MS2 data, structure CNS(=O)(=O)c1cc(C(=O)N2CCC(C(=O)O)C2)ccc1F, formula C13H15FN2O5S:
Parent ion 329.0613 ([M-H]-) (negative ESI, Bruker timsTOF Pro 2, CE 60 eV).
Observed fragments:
BIG PEAKS: 110.0180 / 93.9974 [CH4NO2S-]
MID-SIZE PEAKS: 175.0514 / 174.0926 [C11H12NO-] / 172.0752 [C11H10NO-] / 132.0461 / 111.0255 / 104.0503 / 64.9702 [HO2S-] / 63.9628 [O2S-]
SMALL PEAKS: 120.0450 / 118.0297 [C7H4NO-] / 102.0351 / 91.0187 / 64.9756
